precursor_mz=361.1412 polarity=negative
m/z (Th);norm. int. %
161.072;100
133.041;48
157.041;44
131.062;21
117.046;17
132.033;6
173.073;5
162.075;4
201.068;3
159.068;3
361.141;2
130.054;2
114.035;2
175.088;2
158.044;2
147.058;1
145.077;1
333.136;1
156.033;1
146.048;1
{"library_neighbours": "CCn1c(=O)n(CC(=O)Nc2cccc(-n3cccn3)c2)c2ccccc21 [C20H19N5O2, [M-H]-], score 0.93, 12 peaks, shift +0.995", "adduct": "[M-H]-", "candidate_formulas": "C19H18N6O2 (-1.8 ppm), C14H29F2O4PS (-2.1 ppm), C13H20F2N6O4 (-8.1 ppm), C22H22N2OS (+8.8 ppm), C14H18N8O4 (+9.3 ppm); 92 CHNOPSFCl formulas within 10 ppm", "formula": "C19H18N6O2", "precursor_ion": "C19H17N6O2-", "smiles": "c1ccc2c(c1)n(CC)c(=O)n2CC(=O)Nc1cccc(-n2ccnn2)c1", "instrument": "Bruker timsTOF Pro 2", "collision_energy": "40 eV", "ccs": "191.8"}
